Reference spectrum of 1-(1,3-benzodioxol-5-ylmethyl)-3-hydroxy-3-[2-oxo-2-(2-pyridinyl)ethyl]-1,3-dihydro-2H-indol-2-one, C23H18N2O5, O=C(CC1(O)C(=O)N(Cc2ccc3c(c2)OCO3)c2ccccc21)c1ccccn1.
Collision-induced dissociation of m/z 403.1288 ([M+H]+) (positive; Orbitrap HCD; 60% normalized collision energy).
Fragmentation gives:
79.0538 : 38 | 96.0440 : 111 | 122.0596 : 52 | 135.0436 : 999
